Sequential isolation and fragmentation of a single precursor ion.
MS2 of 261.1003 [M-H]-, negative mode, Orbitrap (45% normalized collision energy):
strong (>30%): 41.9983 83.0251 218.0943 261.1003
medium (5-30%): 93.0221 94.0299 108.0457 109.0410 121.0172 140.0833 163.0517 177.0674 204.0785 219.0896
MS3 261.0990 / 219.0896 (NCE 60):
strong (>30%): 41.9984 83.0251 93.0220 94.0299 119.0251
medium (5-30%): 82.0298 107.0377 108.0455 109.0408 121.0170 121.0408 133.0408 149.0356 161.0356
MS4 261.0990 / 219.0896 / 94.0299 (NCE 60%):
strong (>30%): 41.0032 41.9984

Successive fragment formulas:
C12H13N4O3-, minus C2H2O gives C10H11N4O2-, minus C5H7N3O gives C5H4NO-
FORMULA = C12H14N4O3
SMILES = O=C(c1ccc(=O)[nH]c1)N1CCN2C(=O)NCC2C1
